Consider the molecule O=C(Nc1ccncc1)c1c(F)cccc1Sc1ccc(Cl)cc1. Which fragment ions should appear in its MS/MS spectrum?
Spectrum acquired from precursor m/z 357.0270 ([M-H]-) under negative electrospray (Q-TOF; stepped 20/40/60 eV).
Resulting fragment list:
# Mass,rel_int
357.0277,46
337.0212,4
236.9952,100
234.9790,30
216.9889,4
214.9729,5
203.0379,5
201.0183,30
142.9729,23
127.0025,10
CCS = 181.9
